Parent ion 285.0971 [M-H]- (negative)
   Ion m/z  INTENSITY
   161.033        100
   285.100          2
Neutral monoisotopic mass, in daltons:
286.1041
Based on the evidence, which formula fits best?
C12H13F3N4O
Fragment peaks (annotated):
161.033 C6H4F3N2-
Translate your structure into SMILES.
c1(C(F)(F)F)ccnc(NC(=O)NCC(C)(C)C#N)c1
Instrument:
Bruker timsTOF Pro 2
Collision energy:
20 eV
CCS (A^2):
162.8
